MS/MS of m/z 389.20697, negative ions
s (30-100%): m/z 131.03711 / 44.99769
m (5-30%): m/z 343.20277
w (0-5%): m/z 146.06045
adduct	[M+HCOO]-
formula	C20H28N2O3
fragments	343.20277 C20H27N2O3-; 131.03711 C8H5NO-
neutral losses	CH2O2 (formic acid from the adduct) to 343.20277
groups	alcohol, tertiary amine, benzene ring, indole, piperidine
smiles	OC(COc1ccc2cc[nH]c2c1)CN1CCC2(CCOCC2)CC1
instrument	Orbitrap ID-X
collision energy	NCE 15/20/60 merged
